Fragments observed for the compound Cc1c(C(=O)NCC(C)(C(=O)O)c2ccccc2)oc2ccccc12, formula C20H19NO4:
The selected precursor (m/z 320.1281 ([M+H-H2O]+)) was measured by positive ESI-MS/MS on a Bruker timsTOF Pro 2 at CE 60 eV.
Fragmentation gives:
103.0548, 1.000
159.0449, 0.773
77.0384, 0.361
131.0502, 0.138
115.0555, 0.097
89.0380, 0.044
131.0699, 0.042
95.0497, 0.036
133.0539, 0.024
